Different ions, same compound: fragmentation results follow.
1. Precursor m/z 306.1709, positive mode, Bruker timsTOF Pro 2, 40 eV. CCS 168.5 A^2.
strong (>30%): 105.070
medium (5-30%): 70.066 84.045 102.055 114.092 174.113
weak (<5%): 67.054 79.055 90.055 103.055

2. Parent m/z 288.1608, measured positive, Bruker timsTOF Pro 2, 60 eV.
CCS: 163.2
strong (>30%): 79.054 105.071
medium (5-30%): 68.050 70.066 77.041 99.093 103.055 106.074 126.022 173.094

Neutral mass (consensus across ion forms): 305.1636 from 306.1709 as [M+H]+; 305.1641 from 288.1608 as [M+H-H2O]+
formula	C17H23NO4
fragments	from the [M+H]+ precursor, 174.113 C8H16NO3+; 114.092 C6H12NO+; 105.070 C8H9+; 102.055 C4H8NO2+; 84.045 C4H6NO+
name	3-[2-(2-methylphenyl)-N-(oxan-4-yl)acetamido]propanoic acid
smiles	Cc1ccccc1CC(=O)N(CCC(=O)O)C1CCOCC1
